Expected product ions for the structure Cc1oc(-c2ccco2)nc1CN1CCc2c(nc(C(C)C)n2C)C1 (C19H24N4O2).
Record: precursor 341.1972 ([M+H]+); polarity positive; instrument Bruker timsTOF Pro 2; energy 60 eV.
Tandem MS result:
+++, > 30 %:
94.0292 [C5H4NO+] 135.0921 [C8H11N2+] 136.0999 [C8H12N2+] 151.1233 [C9H15N2+] 162.0553 [C9H8NO2+]
++, 5–30 %:
121.0763 [C7H9N2+]
+, ≤ 5 %:
69.0343 [C4H5O+] 107.0609 [C6H7N2+]
